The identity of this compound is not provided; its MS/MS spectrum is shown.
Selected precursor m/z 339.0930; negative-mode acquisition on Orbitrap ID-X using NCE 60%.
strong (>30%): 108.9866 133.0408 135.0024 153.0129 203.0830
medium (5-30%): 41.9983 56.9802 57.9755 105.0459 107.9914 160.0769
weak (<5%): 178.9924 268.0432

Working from [M-H]-: M = 339.0930 + 1.0073 = 340.1003 Da.
5 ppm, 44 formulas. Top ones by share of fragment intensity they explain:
C14H17FN4O3S -0.8 ppm, 100%
C9H18ClFN8OS +1.7 ppm, 100%
C15H21N2O3PS -2.3 ppm, 99%
C17H16N4O2S +2.6 ppm, 100%
C16H21ClN2O2S -2.8 ppm, 99%
Parsimony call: C17H16N4O2S (+2.6 ppm, RDBE 12) beats C14H17FN4O3S, which covers the fragments equally but needs more heteroatom kinds.
Fragment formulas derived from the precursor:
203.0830 C11H11N2O2-, loss of C6H4N2S
135.0024 C6H3N2S-, loss of C11H12N2O2
133.0408 C7H5N2O-, loss of C10H10N2OS
105.0459 C6H5N2-, loss of C11H10N2O2S
41.9983 CNO-, loss of C16H15N3OS; cyanate
Substructure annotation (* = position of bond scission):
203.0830 *C(=O)Nc1ccc(NC(=O)CCC)cc1
135.0024 *c1ccc2nsnc2c1
105.0459 *Nc1ccc(N*)cc1
Spectrum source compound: s1nc2ccc(C(=O)Nc3ccc(NC(=O)CCC)cc3)cc2n1, C17H16N4O2S.
